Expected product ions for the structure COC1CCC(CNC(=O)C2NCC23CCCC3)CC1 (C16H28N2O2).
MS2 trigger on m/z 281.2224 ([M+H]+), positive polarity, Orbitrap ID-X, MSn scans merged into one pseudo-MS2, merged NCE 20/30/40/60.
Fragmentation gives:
Major (30-100%) | 281.222 [C16H29N2O2+] 95.085 [C7H11+] 109.065 [C7H9O+] 220.170 [C14H22NO+] 110.096 [C7H12N+]
Moderate (5-30%) | 67.054 [C5H7+] 81.070 [C6H9+] 79.054 [C6H7+]
